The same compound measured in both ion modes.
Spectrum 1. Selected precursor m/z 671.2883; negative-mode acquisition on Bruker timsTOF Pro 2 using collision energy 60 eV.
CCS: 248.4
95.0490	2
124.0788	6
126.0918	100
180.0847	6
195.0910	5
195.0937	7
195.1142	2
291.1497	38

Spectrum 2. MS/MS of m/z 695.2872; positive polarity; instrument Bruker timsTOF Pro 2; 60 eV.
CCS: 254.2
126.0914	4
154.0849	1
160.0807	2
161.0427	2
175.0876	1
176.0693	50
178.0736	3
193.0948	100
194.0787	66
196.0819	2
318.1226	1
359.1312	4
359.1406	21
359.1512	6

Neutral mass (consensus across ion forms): 336.1478 from 671.2883 as [2M-H]-, 336.1490 from 695.2872 as [2M+Na]+
Which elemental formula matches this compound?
C17H21FN2O4
MS2 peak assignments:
from the [2M+Na]+ precursor, 194.0787 C8H13NNaO3+, 193.0948 C8H14N2NaO2+, 126.0914 C7H12NO+
What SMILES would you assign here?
CC(NC(=O)CN1CCCCCC1=O)(C(=O)O)c1ccc(F)cc1
Identify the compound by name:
2-(4-fluorophenyl)-2-[2-(2-oxoazepan-1-yl)acetamido]propanoic acid
